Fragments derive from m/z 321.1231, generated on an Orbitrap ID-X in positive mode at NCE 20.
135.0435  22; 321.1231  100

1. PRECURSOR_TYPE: [M+H]+
2. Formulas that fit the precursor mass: C19H16N2O3 (-0.8 ppm), C16H20ClF3O (+1.1 ppm), C8H21FN4O6S (-2.4 ppm), C8H18F2N4O7 (+4.6 ppm); 28 CHNOPSFCl formulas within 5 ppm
3. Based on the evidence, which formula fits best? C19H16N2O3
4. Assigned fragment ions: 135.0435 C8H7O2+
5. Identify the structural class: Isoquinolines and derivatives / Isoquinolones and derivatives
6. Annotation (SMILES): COc1ccccc1C(=O)N1CCn2c1cc1ccccc1c2=O
